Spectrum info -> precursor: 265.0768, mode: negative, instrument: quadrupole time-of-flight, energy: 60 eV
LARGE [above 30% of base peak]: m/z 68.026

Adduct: [M-H]-
Formula: C11H14N4O2S
Groups: sulfonamide; benzene ring
Smiles: CC(Cn1cncn1)NS(=O)(=O)c1ccccc1
